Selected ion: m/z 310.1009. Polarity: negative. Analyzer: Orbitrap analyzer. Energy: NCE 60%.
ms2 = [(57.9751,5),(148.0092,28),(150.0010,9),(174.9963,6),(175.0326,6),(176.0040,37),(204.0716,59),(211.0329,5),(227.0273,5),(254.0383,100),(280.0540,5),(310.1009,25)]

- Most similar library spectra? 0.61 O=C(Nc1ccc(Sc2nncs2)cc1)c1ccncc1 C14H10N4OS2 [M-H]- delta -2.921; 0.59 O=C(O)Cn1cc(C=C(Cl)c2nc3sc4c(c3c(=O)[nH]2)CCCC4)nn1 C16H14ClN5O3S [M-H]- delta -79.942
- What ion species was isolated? [M-H]-
- Neutral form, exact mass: 311.1092
- What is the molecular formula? C17H17N3OS
- Assigned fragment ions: 254.0383 C13H8N3OS-, 204.0716 C11H12N2S-, 176.0040 C8H4N2OS-, 174.9963 C8H3N2OS-, 148.0092 C7H4N2S-
- Functional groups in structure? amide; nitrile; pyridine; thiophene
- SMILES: c1(C#N)c(NC(=O)c2ccncc2)sc2c1CCC(CC)C2
